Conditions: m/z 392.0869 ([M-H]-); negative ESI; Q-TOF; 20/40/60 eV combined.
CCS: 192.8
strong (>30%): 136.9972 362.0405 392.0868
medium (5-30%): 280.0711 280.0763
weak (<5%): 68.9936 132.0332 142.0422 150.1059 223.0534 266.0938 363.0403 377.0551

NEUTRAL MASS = 393.0936
PRECURSOR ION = C18H13F3N3O4-
FRAGMENTS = 362.0405 C16H7F3N3O4-, 136.9972 C3F3N2O-
FORMULA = C18H14F3N3O4
RDBE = 12
GROUPS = amide; methoxy; benzene ring; trifluoromethyl
SMILES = COc1ccc(OC)c(NC(=O)c2ccc(-c3noc(C(F)(F)F)n3)cc2)c1
